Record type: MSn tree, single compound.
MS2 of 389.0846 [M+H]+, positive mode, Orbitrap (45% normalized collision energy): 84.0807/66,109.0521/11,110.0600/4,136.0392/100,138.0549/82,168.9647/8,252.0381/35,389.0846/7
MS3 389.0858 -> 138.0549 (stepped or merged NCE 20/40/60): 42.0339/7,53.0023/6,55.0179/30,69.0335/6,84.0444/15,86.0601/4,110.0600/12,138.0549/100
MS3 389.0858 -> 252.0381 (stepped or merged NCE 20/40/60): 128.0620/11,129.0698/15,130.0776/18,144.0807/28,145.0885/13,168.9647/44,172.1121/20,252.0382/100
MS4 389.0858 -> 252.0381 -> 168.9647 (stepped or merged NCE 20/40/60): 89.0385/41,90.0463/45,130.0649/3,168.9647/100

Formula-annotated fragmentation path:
C19H22BrN2O2+ -(C12H14BrN)-> C7H8NO2+
C19H22BrN2O2+ -(C7H7NO2)-> C12H15BrN+ -(C5H9N)-> C7H6Br+
Q: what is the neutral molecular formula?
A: C19H21BrN2O2
Q: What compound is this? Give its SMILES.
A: Cn1cc(C(=O)N2CCCCC2Cc2ccccc2Br)ccc1=O
